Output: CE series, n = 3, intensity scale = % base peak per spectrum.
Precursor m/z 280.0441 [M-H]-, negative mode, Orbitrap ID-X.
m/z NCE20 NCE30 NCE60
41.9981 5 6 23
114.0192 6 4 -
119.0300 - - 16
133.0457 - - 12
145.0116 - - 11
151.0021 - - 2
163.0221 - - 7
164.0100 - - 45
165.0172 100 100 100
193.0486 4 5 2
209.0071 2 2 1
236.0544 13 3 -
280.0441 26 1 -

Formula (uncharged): C13H12FNO3S. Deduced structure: Cc1c(C(=O)NC(C)C(=O)O)sc2ccc(F)cc12.
